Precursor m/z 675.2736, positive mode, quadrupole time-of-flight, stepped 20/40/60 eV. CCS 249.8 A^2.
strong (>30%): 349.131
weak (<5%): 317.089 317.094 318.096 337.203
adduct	[2M+Na]+
formula	C19H19FN2O2
